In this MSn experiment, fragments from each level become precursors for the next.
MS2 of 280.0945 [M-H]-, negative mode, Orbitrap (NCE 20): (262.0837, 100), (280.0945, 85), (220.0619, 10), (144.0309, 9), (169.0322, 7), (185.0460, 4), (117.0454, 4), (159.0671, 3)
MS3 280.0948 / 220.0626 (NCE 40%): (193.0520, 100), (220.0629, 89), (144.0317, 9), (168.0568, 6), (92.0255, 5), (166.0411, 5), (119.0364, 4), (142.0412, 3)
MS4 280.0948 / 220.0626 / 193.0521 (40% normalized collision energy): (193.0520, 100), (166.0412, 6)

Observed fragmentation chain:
C13H10N7O-, minus CH4N2O gives C12H6N5-, minus CHN gives C11H5N4-
{"formula": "C13H11N7O", "smiles": "Nc1nccnc1C(=O)Nc1ccccc1-c1ncn[nH]1"}
